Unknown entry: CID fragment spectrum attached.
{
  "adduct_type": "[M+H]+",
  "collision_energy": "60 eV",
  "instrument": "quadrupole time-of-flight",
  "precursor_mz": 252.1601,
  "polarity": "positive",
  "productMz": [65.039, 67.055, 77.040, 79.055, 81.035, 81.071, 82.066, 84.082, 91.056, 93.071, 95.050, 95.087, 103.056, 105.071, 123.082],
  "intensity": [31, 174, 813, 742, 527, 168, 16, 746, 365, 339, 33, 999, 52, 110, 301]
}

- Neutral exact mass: 251.1521
- What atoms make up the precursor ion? C14H22NO3+
- Major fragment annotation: 95.087 C7H11+, 84.082 C5H10N+, 77.040 C6H5+
- Mass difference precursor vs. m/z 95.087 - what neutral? C7H11NO3
- Any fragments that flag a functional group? 84.082 = tetrahydropyridinium (piperidine type)
- Candidate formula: C14H21NO3
- Suggested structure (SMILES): C1CCC(C(=O)O)N(C(=O)C=C2CCCCC2)C1
